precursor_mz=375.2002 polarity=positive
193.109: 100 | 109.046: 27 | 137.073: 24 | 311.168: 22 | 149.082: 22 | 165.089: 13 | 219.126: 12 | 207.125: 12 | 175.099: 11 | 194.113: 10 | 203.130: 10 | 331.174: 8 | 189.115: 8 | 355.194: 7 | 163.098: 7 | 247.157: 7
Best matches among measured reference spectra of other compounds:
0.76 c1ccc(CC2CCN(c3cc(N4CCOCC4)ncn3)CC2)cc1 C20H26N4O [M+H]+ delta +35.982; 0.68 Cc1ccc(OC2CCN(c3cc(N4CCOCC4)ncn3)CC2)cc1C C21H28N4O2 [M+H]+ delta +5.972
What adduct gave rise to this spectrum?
[M+H]+
Empirical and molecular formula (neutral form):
C20H24F2N4O
What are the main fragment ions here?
193.109 C9H13N4O+; 165.089 C8H11N3O+; 149.082 C7H9N4+
Candidate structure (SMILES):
Fc1ccccc1C(F)C1CCN(c2cc(N3CCOCC3)ncn2)CC1
Which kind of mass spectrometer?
Bruker timsTOF Pro 2
Collision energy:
60 eV
Collision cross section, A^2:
195.4
